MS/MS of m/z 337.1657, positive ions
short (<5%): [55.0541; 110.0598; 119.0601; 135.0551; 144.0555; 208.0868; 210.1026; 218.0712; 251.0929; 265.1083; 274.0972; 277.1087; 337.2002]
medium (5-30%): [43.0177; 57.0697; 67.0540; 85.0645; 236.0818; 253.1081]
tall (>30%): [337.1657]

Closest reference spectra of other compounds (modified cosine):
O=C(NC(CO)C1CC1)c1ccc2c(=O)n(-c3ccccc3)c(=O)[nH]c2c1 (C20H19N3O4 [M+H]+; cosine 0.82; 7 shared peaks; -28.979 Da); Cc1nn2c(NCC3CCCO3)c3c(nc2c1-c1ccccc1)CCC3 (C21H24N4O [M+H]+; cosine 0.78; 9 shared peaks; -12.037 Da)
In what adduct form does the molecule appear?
[M+H]+
What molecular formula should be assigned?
C19H20N4O2
Assigned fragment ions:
265.1083 C15H13N4O+, 253.1081 C14H13N4O+, 236.0818 C14H10N3O+, 110.0598 C6H8NO+, 85.0645 C5H9O+, 67.0540 C5H7+, 57.0697 C4H9+, 43.0177 C2H3O+
Indicative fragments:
57.0697 = butyl cation
Annotated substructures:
phenol, aniline nitrogen, benzene ring, pyrimidine
Can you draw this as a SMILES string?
Oc1cccc(Nc2nc(NCC3CCCO3)c3ccccc3n2)c1
State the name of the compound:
GNF-Pf-2034
Instrument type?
Orbitrap ID-X
Collision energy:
stepped or merged NCE 20/60
